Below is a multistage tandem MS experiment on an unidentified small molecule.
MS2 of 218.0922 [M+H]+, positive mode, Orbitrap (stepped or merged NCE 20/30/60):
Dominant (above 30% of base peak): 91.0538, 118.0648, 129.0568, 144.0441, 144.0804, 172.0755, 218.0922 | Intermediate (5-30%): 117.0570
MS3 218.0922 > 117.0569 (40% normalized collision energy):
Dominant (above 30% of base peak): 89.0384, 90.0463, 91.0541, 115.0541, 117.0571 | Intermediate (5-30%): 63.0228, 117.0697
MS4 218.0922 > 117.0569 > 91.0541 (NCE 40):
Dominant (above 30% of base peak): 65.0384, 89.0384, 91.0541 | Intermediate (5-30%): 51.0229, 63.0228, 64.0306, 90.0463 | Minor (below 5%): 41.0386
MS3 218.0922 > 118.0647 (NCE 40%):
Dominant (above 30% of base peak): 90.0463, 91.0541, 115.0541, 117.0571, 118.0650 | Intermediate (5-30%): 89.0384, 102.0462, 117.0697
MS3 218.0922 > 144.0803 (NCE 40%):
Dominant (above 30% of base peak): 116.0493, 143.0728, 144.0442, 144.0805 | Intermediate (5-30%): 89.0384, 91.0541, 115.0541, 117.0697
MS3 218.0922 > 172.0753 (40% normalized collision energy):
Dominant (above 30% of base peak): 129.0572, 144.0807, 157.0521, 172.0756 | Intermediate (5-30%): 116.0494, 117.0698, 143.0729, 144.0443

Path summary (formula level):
C11H12N3O2+ -(H2N2O)-> C11H10NO+
Neutral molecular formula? C11H11N3O2. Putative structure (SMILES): CCc1ccc(-n2cc(C(=O)O)nn2)cc1.
